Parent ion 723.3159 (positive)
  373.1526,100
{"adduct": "[2M+Na]+", "formula": "C21H22N2O3", "fragments": "373.1526 C21H22N2NaO3+", "instrument": "Bruker timsTOF Pro 2", "collision_energy": "40 eV", "ccs": "256.3"}
